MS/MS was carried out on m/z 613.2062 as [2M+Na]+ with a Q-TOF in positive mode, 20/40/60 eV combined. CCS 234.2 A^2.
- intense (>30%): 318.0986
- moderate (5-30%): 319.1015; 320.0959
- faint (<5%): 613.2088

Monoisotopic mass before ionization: 295.1088
Which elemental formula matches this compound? C14H18ClN3O2
